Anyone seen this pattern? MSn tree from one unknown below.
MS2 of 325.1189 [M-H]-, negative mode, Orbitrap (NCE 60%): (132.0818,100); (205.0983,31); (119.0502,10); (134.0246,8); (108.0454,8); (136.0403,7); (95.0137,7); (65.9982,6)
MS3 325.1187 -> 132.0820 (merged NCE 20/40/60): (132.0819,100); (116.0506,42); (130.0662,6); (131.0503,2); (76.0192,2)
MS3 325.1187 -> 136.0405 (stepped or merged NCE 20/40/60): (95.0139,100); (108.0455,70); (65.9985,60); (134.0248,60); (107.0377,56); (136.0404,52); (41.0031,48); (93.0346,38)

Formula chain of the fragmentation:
C18H17N2O4- -(C9H7NO4)-> C9H10N-
C18H17N2O4- -(C11H11NO2)-> C7H6NO2-
1. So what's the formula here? C18H18N2O4
2. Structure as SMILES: O=C(Nc1ccc2c(c1)OCO2)N1CCOC(c2ccccc2)C1
